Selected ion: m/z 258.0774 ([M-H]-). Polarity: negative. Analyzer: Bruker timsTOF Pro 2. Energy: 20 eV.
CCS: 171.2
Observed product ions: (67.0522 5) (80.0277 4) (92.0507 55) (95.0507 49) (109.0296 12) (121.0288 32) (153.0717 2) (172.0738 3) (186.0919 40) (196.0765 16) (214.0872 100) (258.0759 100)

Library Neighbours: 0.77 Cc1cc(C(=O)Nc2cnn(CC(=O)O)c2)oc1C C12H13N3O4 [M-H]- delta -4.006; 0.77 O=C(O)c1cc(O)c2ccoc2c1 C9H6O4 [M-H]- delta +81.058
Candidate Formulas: C14H13NO4 (+0.8 ppm), C9H16F3NO2S (-2.7 ppm), C7H10F5N5 (-3.7 ppm), C9H14ClN5O2 (+4.1 ppm), C7H18NO7P (+10.0 ppm); 23 CHNOPSFCl formulas within 10 ppm
Formula: C14H13NO4
Precursor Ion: C14H12NO4-
Fragments: 214.0872 C13H12NO2-; 95.0507 C6H7O-; 92.0507 C6H6N-
Neutral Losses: CO2 (carbon dioxide) to 214.0872
Smiles: Cc1cc(C)c(C(=O)Nc2cccc(C(=O)O)c2)o1
